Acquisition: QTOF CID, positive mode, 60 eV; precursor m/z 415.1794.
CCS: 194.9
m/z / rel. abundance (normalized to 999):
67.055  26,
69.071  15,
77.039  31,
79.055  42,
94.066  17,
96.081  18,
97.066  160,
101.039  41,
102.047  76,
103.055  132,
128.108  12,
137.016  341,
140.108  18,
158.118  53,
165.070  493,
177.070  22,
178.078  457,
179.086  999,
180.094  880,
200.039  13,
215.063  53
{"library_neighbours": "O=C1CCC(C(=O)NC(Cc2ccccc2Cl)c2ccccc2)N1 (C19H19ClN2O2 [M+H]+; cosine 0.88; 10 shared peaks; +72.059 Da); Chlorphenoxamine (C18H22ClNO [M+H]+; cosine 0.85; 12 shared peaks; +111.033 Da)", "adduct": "[M+H]+", "neutral_mass": "414.1710", "formula": "C23H27ClN2O3", "fragments": "180.094 C14H12+; 179.086 C14H11+; 178.078 C14H10+; 137.016 C8H6Cl+; 97.066 C6H9O+", "name": "N-[2-(2-chlorophenyl)-1-phenylethyl]-1,9-dioxa-4-azaspiro[5.5]undecane-4-carboxamide", "smiles": "O=C(NC(Cc1ccccc1Cl)c1ccccc1)N1CCOC2(CCOCC2)C1"}
